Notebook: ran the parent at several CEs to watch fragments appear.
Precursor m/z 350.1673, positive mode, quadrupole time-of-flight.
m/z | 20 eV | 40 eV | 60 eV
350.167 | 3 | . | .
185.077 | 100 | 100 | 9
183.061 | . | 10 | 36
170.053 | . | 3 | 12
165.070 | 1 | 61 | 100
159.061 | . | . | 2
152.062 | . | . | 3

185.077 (C13H10F+) dominates at low energy and 165.070 (C13H9+) at high energy.
ADDUCT	[M+H]+
FORMULA	C21H20FN3O
SMILES	c1(C(NC(=O)C2CCCc3[nH]cnc32)c2ccc(F)cc2)ccccc1
